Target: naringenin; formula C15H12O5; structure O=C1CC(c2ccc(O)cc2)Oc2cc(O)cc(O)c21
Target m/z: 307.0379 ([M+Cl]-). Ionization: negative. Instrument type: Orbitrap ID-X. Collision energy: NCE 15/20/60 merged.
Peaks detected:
- >30%: 271.0602
- 5-30%: 63.0236, 65.0028, 107.0135, 119.0498, 151.0030
- <5%: 83.0133
